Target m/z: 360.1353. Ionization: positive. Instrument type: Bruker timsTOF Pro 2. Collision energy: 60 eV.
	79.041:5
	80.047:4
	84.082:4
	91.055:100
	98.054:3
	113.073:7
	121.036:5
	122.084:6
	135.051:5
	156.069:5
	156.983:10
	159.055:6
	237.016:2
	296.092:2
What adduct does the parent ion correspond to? [M+Na]+
Molecular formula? C16H23N3O3S
m/z 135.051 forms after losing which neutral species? C11H15NO2S
Do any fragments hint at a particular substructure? 91.055 = benzyl/tropylium
Deduced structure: O=C(C1CCCN1S(=O)(=O)Cc1ccccc1)N1CCNCC1
